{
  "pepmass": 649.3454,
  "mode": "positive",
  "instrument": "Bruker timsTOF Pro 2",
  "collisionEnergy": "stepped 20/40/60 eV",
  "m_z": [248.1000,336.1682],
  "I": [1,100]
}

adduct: [2M+Na]+
formula: C18H23N3O2
fragments: 336.1682 C18H23N3NaO2+
